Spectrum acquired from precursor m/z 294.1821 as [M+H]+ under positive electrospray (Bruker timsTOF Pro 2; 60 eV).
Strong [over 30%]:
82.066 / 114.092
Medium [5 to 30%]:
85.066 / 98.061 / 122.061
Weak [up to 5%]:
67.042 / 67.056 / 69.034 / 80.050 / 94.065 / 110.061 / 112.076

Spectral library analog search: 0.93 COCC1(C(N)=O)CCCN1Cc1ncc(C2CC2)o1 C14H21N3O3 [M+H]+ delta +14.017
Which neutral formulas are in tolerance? C15H23N3O3 (+3.0 ppm), C12H27N3O3S (-8.5 ppm), C15H26ClF2N (+9.0 ppm); 14 CHNOPSFCl formulas within 10 ppm
Formula: C15H23N3O3
What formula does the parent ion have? C15H24N3O3+
Double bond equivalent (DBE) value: 6
Identify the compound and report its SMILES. CNC(=O)C1(COC)CCCN1Cc1ncc(C2CC2)o1
